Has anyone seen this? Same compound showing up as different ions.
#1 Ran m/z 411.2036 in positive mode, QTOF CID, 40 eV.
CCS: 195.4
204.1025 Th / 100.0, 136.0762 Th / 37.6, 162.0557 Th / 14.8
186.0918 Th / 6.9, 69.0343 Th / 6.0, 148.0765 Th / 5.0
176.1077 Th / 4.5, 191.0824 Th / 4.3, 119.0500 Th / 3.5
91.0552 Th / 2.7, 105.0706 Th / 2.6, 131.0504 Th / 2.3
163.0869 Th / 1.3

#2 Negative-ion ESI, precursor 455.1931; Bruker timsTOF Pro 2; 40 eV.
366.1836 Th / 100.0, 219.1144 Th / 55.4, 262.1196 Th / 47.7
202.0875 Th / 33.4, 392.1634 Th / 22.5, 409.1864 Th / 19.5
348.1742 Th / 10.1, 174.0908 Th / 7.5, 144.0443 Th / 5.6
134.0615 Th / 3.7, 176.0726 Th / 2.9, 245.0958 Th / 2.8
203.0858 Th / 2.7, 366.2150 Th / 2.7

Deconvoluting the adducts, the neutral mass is 410.1963 from 411.2036 as [M+H]+; 410.1949 from 455.1931 as [M+HCOO]-.
1. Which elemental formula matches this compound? C22H26N4O4
2. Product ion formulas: from the [M+HCOO]- precursor, 392.1634 C22H22N3O4-, 366.1836 C21H24N3O3-, 262.1196 C13H16N3O3-, 219.1144 C12H15N2O2-, 202.0875 C12H12NO2-
3. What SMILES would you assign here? CCC1Oc2cc(C(C)NC(=O)NCc3ccc(CC(N)=O)cc3)ccc2NC1=O
